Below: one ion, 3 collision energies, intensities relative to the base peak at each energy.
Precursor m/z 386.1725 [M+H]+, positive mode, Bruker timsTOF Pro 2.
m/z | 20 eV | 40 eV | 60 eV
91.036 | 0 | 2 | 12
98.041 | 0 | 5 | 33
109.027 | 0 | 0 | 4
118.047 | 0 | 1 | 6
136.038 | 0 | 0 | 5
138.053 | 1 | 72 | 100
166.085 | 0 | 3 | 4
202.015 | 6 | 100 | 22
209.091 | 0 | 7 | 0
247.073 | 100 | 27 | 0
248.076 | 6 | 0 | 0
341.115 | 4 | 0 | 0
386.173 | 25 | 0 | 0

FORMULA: C15H26F3N3O3S
SMILES: CN(C)S(=O)(=O)C1CN(C(=O)NCC2CC(C)(C)C2)CC1C(F)(F)F
